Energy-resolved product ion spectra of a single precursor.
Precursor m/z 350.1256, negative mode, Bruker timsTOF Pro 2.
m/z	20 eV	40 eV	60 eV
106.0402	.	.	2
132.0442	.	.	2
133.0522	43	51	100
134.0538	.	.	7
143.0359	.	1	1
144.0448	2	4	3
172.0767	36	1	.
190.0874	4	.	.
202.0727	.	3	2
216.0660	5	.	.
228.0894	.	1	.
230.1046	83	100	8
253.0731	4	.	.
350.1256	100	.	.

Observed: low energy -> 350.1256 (C18H16N5O3-) base peak; high energy -> 133.0522 (C6H5N4-) base peak.
adduct: [M-H]-
fragments: 230.1046 C11H12N5O-, 172.0767 C11H10NO-, 133.0522 C6H5N4-
formula: C18H17N5O3
smiles: O=C(Nc1ccc2nncn2c1)C1CCCN1C(=O)c1ccccc1O
